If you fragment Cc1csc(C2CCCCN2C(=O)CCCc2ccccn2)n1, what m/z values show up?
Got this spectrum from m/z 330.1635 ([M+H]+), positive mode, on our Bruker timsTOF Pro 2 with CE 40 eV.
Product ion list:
INTENSE (over 30%): 120.081 [C8H10N+],148.076 [C9H10NO+]
MODERATE (5 to 30%): 84.082 [C5H10N+]
FAINT (up to 5%): 92.050 [C6H6N+],100.022 [C4H6NS+]
CCS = 178.1
